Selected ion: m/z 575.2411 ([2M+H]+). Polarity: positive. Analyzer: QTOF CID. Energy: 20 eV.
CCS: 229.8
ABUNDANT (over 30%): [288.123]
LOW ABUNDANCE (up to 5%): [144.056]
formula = C16H17NO4
smiles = COc1cccc(C2CC(O)CN2C(=O)c2ccoc2)c1
